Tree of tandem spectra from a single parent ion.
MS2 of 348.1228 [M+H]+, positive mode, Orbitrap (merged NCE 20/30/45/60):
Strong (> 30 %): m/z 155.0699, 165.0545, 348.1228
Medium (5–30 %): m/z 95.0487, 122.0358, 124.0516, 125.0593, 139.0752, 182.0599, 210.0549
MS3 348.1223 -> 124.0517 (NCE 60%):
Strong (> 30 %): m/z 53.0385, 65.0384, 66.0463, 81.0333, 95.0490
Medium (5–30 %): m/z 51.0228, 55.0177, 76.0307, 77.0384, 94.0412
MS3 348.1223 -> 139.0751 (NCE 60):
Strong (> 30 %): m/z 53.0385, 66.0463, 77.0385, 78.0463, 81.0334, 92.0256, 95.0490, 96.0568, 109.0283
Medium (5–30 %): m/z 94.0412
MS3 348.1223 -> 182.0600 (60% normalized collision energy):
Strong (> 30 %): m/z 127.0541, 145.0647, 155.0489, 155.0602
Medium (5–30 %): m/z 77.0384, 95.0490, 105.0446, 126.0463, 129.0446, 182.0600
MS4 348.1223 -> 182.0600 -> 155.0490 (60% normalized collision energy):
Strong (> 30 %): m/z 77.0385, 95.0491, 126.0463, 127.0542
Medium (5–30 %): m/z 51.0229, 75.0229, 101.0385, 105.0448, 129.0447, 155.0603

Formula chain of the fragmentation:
C21H18NO4+ -(C14H10NO2)-> C7H8O2+
C21H18NO4+ -(C13H7NO2)-> C8H11O2+
C21H18NO4+ -(C9H10O3)-> C12H8NO+ -(CHN)-> C11H7O+
- Identify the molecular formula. C21H17NO4
- Molecular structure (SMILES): COc1cc(OC)cc(C(=O)Nc2ccc3c(c2)oc2ccccc23)c1
